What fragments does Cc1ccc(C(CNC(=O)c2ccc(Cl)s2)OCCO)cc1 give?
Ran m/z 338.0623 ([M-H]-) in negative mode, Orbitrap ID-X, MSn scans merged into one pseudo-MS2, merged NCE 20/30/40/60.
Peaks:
# Peak m/z|INTENSITY|ion
80.9803|1.00|C4HS-
41.9981|0.97|CNO-
116.9568|0.93|C4H2ClS-
338.0624|0.33|C16H17ClNO3S-
159.9624|0.29|C5H3ClNOS-
59.0133|0.06|C2H3O2-
49.0083|0.05|
302.0856|0.04|C16H16NO3S-
61.0289|0.03|C2H5O2-
276.0259|0.03|C14H11ClNOS-
